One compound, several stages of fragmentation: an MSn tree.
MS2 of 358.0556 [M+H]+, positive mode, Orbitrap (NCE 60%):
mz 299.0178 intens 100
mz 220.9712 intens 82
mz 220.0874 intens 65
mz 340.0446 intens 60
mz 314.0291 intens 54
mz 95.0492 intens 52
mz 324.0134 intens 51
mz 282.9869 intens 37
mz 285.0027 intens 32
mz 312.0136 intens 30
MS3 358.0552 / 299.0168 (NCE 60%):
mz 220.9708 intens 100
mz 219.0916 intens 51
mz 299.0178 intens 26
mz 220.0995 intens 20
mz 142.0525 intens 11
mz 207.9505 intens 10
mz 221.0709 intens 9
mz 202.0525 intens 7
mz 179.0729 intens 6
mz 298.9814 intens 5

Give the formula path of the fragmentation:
C17H17BrN3O+, minus C2H5NO gives C15H12BrN2+
Formula	C17H16BrN3O
Smiles	CN(CCO)c1nc(-c2ccccc2)c2cc(Br)ccc2n1
